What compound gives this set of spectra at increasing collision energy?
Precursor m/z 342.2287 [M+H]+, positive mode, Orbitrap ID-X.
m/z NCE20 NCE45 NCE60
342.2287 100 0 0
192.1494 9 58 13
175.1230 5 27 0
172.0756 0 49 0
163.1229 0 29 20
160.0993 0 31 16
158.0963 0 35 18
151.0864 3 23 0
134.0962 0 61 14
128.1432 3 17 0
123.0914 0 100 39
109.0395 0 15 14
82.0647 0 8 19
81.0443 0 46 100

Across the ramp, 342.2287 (C19H28N5O+) is the base peak at the low end and 81.0443 (C4H5N2+) at the high end.
formula	C19H27N5O
smiles	C1Cc2nc(C(C)(C)C)ncc2CN1C(=O)Cc1ccn(C(C)C)n1
